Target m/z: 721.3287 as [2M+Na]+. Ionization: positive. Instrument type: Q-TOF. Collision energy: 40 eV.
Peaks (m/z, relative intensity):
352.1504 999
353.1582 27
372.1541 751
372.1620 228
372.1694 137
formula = C19H24FNO4
